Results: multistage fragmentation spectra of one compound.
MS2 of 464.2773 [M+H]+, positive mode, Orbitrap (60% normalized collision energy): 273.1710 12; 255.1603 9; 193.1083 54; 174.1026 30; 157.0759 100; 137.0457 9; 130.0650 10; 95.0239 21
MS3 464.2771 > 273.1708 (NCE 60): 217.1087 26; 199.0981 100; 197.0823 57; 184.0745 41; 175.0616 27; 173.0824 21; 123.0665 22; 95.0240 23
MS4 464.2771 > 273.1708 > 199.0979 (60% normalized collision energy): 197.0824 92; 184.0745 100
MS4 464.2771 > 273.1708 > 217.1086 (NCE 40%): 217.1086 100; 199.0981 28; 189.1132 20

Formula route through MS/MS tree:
C25H34N7O2+ -(C10H13N3O)-> C15H21N4O+ -(C4H10O)-> C11H11N4+
C25H34N7O2+ -(C10H13N3O)-> C15H21N4O+ -(C4H8)-> C11H13N4O+
Q: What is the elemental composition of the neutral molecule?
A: C25H33N7O2
Q: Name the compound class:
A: Organoheterocyclic compounds > Azoles > Imidazoles
Q: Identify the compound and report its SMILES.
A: CCCCNc1ncc(C(=O)NCc2ccc(-n3ccnc3)cc2)c(NC2CCC(O)CC2)n1
